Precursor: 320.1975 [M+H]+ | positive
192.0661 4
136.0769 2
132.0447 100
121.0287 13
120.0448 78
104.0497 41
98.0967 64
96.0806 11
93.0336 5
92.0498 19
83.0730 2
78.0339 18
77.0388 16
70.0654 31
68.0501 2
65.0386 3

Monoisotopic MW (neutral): 319.1896
Formula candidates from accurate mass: C14H26FN3O4 (-1.6 ppm), C17H25N3O3 (+2.0 ppm), C12H25F4N3O2 (+6.1 ppm), C17H25F4N (-6.5 ppm), C15H24F3N3O (+9.6 ppm); 16 CHNOPSFCl formulas within 10 ppm
What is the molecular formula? C17H25N3O3
Composition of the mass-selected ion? C17H26N3O3+
Major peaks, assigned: 132.0447 C8H6NO+, 120.0448 C7H6NO+, 104.0497 C7H6N+, 98.0967 C6H12N+, 70.0654 C4H8N+
Translate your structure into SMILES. COCC(=O)Nc1ccc(C(=O)N(C)C2CCCN(C)C2)cc1
MS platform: Bruker timsTOF Pro 2
CE: 60 eV
CCS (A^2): 185.8
